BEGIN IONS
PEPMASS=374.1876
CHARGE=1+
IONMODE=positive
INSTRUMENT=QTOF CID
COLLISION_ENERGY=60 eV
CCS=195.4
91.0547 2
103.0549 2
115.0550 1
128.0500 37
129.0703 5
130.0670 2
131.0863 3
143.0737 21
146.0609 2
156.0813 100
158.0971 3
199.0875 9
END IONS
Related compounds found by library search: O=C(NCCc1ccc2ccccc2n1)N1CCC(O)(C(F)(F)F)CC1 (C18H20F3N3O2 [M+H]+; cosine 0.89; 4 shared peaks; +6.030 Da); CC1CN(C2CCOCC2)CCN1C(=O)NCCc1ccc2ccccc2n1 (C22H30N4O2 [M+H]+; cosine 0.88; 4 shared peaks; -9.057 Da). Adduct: [M+H]+. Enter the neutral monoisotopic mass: 373.1790. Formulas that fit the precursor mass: C16H28F4NO2P (+2.5 ppm), C23H23N3O2 (+3.5 ppm), C15H33ClFN3S2 (+4.0 ppm); 69 CHNOPSFCl formulas within 10 ppm. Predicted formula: C23H23N3O2. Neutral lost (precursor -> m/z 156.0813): C12H14N2O2. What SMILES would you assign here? c1cccc2c1COC21CCN(C(=O)NCCc2ccc3ccccc3n2)C1.
